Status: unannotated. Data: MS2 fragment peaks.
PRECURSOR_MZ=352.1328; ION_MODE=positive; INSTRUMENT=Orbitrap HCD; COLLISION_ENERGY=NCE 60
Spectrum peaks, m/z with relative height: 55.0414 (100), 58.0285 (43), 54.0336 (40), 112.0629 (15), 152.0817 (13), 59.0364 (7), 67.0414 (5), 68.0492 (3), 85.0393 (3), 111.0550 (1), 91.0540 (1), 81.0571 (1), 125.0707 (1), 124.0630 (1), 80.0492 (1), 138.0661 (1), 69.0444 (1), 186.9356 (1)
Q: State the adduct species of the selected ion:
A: [M+H]+
Q: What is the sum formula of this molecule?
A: C16H21N3O4S
Q: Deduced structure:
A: C1CN(S(=O)(=O)c2ccc(OCC)c(C)c2)c2c(C)nn(C)c2O1
